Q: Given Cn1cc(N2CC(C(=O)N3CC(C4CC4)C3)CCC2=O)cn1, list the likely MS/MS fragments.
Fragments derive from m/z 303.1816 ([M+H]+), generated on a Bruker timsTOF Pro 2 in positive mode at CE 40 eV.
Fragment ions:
| MZ | relative abundance | Ion |
| --- | --- | --- |
| 79.055 | 39 | C6H7+ |
| 81.070 | 59 | C6H9+ |
| 84.045 | 21 | C4H6NO+ |
| 98.060 | 40 | C5H8NO+ |
| 98.097 | 70 | C6H12N+ |
| 110.072 | 1000 | C5H8N3+ |
| 126.056 | 27 | C6H8NO2+ |
| 152.108 | 308 | C9H14NO+ |
| 166.123 | 39 | C10H16NO+ |
| 178.099 | 20 | C9H12N3O+ |
| 194.118 | 42 | C11H16NO2+ |
CCS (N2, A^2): 177.7
